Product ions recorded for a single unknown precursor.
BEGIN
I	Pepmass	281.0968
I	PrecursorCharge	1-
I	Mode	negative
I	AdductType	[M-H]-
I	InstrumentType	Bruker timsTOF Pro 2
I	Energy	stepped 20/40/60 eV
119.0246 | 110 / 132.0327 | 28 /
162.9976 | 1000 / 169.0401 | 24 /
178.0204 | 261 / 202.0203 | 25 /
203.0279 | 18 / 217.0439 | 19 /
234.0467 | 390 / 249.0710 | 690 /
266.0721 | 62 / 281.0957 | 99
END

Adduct [M-H]- -> M = 281.0968 + 1.0073 = 282.1041 Da
Neutral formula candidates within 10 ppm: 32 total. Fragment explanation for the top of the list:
C13H18N2O3S +0.9 ppm, 99%
C11H20FO5P +3.0 ppm, 94%
C11H23O4PS -4.9 ppm, 93%
Taking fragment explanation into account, C13H18N2O3S ranks highest (+0.9 ppm; RDBE 6).
Formulas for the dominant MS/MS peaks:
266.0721 C12H14N2O3S-, loss of a methyl radical (CH3)
249.0710 C12H13N2O2S-, loss of methanol (CH4O)
234.0467 C11H10N2O2S-, loss of C2H7O
178.0204 C8H6N2OS-, loss of C5H11O2
162.9976 C7H3N2OS-, loss of C6H14O2
Substructures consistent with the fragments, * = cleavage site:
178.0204 *Sc1nc2ccc(OC)cc2[nH]1
162.9976 *Oc1ccc2nc(S*)[nH]c2c1
Taken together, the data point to 2-[(2,3-dimethoxypropyl)sulfanyl]-6-methoxy-1H-1,3-benzodiazole (C13H18N2O3S; COCC(CSc1nc2ccc(OC)cc2[nH]1)OC).
